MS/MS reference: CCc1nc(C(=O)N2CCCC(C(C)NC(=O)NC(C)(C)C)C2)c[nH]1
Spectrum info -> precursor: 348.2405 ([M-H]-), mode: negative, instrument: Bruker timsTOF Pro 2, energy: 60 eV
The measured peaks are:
249.1730	999	C13H21N4O-
234.1491	373
95.0615	229	C5H7N2-
204.1144	199	C11H14N3O-
164.0834	158	C8H10N3O-
94.0536	96	C5H6N2-
190.0990	91	C10H12N3O-
138.0676	82	C6H8N3O-
CCS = 183.5
